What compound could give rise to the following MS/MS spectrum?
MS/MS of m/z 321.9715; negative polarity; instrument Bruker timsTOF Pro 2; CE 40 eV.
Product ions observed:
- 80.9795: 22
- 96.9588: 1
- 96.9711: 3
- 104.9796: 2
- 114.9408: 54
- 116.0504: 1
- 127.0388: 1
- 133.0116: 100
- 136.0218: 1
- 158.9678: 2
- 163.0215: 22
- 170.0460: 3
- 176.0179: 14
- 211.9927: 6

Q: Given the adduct [M-H]-, what is the neutral mass? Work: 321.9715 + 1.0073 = 322.9788 Da.
Of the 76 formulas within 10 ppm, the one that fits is C11H11Cl2NO4S (+0.6 ppm, RDBE 6).
Going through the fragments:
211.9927 C9H7ClNOS-, loss of C2H3ClO3
170.0460 C7H8NO4-, loss of C4H2Cl2S
114.9408 C4ClS-, loss of C7H10ClNO4
80.9795 C4HS-, loss of C7H9Cl2NO4
Fragment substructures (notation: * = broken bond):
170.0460 *C(=O)NC1(C(=O)O)CCOCC1
Best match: O=C(NC1(C(=O)O)CCOCC1)c1cc(Cl)sc1Cl [C11H11Cl2NO4S]
